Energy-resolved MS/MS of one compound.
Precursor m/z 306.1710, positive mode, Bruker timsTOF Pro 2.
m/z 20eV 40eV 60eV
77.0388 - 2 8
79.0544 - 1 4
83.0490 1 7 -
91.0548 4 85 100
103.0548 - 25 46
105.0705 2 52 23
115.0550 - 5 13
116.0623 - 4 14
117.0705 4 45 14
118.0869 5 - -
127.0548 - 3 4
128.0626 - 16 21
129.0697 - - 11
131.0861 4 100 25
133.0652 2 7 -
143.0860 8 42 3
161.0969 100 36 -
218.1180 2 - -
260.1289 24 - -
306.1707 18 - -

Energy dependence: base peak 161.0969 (C11H13O+) at low CE -> 91.0548 (C7H7+) at high CE.
ADDUCT: [M+H]+
FRAGMENTS: 260.1289 C15H18NO3+; 161.0969 C11H13O+; 143.0860 C11H11+; 131.0861 C10H11+; 129.0697 C10H9+; 128.0626 C10H8+; 117.0705 C9H9+; 116.0623 C9H8+
FORMULA: C17H23NO4
SMILES: CCOC(=O)CCNC(=O)C1(c2ccccc2)CCOCC1
NAME: ethyl 3-[(4-phenyloxan-4-yl)formamido]propanoate
